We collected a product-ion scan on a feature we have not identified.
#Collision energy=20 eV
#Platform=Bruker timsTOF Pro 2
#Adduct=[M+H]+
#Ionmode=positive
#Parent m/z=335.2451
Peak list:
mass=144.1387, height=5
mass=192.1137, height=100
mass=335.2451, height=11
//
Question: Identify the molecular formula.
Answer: C18H30N4O2
Question: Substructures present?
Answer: urea; piperidine; imidazole
Question: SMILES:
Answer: C(=O)(NCCc1cn2c(n1)CCCC2)N1CCCC(COCC)C1
